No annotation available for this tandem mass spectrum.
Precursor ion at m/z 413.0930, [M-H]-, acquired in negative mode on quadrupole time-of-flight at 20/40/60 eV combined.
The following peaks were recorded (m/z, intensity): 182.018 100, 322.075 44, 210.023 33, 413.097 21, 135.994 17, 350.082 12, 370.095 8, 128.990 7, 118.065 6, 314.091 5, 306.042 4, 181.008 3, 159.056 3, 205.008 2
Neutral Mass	414.1007
Formula	C19H16ClFN6O2
Rdbe	14
Groups	amide; urea; benzene ring; aryl fluoride; aryl chloride
Smiles	Cc1c(C(=O)Nc2ccc3c(c2)N(C(N)=O)CC3)nnn1-c1ccc(Cl)cc1F
